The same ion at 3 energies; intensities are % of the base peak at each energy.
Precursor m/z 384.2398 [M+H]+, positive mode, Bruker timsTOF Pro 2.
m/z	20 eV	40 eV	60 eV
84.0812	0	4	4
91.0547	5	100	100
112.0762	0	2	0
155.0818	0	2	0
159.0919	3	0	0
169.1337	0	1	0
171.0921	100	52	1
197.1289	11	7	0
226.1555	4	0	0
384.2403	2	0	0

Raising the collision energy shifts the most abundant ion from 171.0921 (C11H11N2+) to 91.0547 (C7H7+).
{"formula": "C21H29N5O2", "smiles": "CC(C)NC(=O)C1CCCN(C(=O)NCc2cnn(Cc3ccccc3)c2)C1"}
